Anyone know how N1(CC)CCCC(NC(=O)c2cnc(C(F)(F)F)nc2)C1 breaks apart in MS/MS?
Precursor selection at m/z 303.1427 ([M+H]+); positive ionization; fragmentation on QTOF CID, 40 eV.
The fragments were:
>30% | 84.082 [C5H10N+]	112.113 [C7H14N+]	175.012 [C6H2F3N2O+]
5-30% | 147.017 [C5H2F3N2+]	188.044 [C7H5F3N3+]	258.086 [C11H11F3N3O+]
<5% | 82.067 [C5H8N+]	110.097 [C7H12N+]	120.006	303.143 [C13H18F3N4O+]
